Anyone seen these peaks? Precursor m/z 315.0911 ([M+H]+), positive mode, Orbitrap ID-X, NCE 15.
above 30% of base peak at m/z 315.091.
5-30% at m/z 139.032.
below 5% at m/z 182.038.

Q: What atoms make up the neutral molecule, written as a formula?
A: C15H14N4O2S
Q: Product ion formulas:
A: 139.032 C6H7N2S+
Q: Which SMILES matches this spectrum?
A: c1csc2nc(C)c(C(=O)NN=Cc3cccc(OC)c3)n12
